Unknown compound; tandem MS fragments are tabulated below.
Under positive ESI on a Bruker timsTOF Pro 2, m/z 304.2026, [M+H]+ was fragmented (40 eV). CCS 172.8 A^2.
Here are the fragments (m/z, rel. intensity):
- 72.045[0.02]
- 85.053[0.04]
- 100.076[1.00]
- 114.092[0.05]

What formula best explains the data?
C17H25N3O2
Enter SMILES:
CC(NCC1CN(C)CCO1)C(=O)N1CCc2ccccc21
What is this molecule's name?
1-(2,3-dihydro-1H-indol-1-yl)-2-{[(4-methylmorpholin-2-yl)methyl]amino}propan-1-one
